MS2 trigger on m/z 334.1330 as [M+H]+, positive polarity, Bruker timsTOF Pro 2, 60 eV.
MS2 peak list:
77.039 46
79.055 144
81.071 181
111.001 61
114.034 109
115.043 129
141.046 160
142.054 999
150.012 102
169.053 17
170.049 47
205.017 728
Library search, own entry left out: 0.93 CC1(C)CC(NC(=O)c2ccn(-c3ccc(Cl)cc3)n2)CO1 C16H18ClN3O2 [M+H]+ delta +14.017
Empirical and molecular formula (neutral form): C17H20ClN3O2
Best-matching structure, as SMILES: COC1CCC(NC(=O)c2ccn(-c3ccc(Cl)cc3)n2)CC1
Any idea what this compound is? 1-(4-chlorophenyl)-N-(4-methoxycyclohexyl)-1H-pyrazole-3-carboxamide
